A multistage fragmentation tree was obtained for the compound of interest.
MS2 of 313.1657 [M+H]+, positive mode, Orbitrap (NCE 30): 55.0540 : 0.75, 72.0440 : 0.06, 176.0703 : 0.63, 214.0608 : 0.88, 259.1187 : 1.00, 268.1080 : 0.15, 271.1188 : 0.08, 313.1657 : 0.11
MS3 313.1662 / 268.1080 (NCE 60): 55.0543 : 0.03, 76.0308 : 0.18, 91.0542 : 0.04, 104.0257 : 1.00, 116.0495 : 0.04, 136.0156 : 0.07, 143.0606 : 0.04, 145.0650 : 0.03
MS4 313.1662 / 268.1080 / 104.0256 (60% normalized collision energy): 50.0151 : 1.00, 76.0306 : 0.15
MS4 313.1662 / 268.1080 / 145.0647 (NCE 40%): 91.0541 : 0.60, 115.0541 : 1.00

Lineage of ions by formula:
C17H21N4O2+, minus C2H7N gives C15H14N3O2+, minus C8H10N3O gives C7H4O+
formula: C17H20N4O2
smiles: CN(C)C(=O)c1ccc(C(=O)Nc2cnn(CC3CC3)c2)cc1
